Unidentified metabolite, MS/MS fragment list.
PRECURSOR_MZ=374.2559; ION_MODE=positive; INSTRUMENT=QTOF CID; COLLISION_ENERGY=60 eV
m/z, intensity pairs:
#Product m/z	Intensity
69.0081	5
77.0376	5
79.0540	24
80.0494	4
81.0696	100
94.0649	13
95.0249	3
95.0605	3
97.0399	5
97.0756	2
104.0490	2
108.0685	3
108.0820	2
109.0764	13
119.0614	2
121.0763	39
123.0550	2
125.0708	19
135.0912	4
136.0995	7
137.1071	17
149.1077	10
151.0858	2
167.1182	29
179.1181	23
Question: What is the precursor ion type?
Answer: [M+H]+
Question: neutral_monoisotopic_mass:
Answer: 373.2478
Question: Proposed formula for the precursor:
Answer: C20H32N5O2+
Question: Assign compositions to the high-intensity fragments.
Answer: 179.1181 C10H15N2O+, 167.1182 C9H15N2O+, 121.0763 C7H9N2+, 81.0696 C6H9+, 79.0540 C6H7+
Question: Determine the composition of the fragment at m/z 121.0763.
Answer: C7H9N2+
Question: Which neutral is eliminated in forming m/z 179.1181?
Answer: C10H17N3O
Question: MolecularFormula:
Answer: C20H31N5O2
Question: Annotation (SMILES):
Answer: n1oc(C2CCC(NCC3CCOC3c3ccnn3CC)CC2)nc1CC
